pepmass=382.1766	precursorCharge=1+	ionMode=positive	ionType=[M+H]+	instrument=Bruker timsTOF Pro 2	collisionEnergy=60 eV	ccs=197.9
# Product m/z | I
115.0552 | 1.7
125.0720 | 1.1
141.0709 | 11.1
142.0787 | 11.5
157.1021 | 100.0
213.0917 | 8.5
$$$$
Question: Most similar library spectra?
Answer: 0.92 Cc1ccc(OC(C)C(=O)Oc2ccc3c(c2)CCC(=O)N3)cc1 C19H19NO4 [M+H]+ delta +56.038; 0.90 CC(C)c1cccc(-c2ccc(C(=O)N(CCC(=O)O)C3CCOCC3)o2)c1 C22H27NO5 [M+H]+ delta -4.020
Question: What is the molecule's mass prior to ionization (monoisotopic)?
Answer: 381.1689
Question: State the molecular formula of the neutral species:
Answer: C21H23N3O4
Question: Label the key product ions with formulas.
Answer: 213.0917 C14H13O2+, 157.1021 C12H13+, 142.0787 C11H10+, 141.0709 C11H9+
Question: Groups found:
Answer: amide, imide, urea, benzene ring, piperidine, furan
Question: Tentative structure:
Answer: CC(C)c1cccc(-c2ccc(C(=O)N3CCCC4(C3)NC(=O)NC4=O)o2)c1
